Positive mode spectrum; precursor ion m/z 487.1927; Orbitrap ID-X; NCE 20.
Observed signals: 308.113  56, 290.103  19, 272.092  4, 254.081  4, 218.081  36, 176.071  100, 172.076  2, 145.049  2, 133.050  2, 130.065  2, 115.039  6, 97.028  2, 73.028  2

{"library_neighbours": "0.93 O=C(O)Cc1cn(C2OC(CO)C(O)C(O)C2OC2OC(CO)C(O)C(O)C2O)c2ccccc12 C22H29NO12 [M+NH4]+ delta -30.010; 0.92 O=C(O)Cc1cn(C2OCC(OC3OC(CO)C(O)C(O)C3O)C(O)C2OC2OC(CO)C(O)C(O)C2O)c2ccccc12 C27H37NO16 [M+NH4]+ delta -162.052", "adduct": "[M+NH4]+", "formula": "C21H27NO11", "precursor_ion": "C21H31N2O11+", "diagnostic_ions": "130.065 = indolylmethyl (quinolinium)", "smiles": "O=C(O)Cc1cn(C2OCC(O)C(O)C2OC2OC(CO)C(O)C(O)C2O)c2ccccc12"}
